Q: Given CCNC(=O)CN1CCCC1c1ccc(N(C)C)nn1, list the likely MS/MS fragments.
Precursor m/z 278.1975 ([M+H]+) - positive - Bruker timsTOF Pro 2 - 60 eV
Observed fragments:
82.066 ... 100
131.061 ... 44
133.077 ... 39
176.119 ... 29
106.065 ... 29
132.068 ... 27
77.039 ... 25
91.054 ... 23
79.055 ... 23
174.103 ... 22
148.088 ... 22
120.081 ... 22
161.095 ... 19
160.087 ... 19
124.087 ... 17
Ion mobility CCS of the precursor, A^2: 167.3
